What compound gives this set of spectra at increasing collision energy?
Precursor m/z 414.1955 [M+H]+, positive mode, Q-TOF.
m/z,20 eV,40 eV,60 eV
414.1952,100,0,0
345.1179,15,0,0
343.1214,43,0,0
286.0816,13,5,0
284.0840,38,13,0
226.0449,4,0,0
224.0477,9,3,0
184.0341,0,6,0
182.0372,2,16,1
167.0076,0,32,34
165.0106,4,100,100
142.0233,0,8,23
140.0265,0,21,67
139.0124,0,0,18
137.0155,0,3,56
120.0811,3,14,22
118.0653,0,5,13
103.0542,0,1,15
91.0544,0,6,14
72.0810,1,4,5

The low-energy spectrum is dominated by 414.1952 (C23H29ClN3O2+), the high-energy spectrum by 165.0106 (C9H6ClO+).
Deduce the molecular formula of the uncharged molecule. C23H28ClN3O2. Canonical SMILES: CC(=O)NC(CC(=O)NCC(c1ccccc1)N1CCCC1)c1ccc(Cl)cc1. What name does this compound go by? 3-(4-chlorophenyl)-3-acetamido-N-[2-phenyl-2-(pyrrolidin-1-yl)ethyl]propanamide.
